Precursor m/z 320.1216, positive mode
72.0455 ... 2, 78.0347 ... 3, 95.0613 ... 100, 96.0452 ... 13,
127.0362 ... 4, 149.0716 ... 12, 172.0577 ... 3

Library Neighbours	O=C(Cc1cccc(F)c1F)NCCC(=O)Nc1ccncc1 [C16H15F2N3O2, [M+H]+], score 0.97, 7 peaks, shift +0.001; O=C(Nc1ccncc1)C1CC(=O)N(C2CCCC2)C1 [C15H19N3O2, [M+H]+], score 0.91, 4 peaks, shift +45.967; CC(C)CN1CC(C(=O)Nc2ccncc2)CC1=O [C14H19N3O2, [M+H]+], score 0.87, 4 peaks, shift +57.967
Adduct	[M+H]+
Formula	C16H15F2N3O2
Fragments	172.0577 C8H8F2NO+; 127.0362 C7H5F2+
Smiles	O=C(CCNC(=O)Cc1c(F)cccc1F)Nc1ccncc1
Instrument	Bruker timsTOF Pro 2
Collision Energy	40 eV
Ccs	175.7
